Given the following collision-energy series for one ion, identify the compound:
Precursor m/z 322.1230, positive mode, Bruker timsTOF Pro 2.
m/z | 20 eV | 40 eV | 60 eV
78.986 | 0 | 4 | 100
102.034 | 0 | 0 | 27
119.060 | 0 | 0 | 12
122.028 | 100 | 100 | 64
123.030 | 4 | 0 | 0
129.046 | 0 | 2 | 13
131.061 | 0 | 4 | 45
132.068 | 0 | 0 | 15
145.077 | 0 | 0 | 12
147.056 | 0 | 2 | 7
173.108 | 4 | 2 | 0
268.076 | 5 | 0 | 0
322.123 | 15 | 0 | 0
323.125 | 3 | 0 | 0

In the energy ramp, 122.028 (C3H8NO2S+) starts as the base peak and 78.986 (CH3O2S+) ends as it.
Which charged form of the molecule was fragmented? [M+H]+. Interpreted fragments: 145.077 C9H9N2+; 131.061 C8H7N2+; 129.046 C8H5N2+; 122.028 C3H8NO2S+; 119.060 C7H7N2+; 102.034 C7H4N+; 78.986 CH3O2S+. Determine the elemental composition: C15H19N3O3S. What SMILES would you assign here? O=S(C)(=O)N(C)CC(=O)N(c1cccc(C#N)c1)C1CCC1. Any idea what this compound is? N-(3-cyanophenyl)-N-cyclobutyl-2-(N-methylmethanesulfonamido)acetamide.
